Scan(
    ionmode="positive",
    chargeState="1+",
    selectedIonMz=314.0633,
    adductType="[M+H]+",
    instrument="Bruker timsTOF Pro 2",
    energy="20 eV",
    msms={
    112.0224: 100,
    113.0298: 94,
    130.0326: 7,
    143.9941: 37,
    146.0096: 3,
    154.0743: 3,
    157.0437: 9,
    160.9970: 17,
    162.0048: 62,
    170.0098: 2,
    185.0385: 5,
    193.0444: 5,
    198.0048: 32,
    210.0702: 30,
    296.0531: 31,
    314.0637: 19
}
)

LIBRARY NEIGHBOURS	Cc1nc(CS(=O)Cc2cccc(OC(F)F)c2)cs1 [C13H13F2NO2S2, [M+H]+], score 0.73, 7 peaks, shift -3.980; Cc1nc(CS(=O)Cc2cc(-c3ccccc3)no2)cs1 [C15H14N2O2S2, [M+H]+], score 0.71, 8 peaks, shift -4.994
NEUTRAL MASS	313.0555
FORMULA	C12H15N3O3S2
GROUPS	amide; thiazole
SMILES	Cc1cc(NC(=O)C(C)S(=O)Cc2csc(C)n2)on1
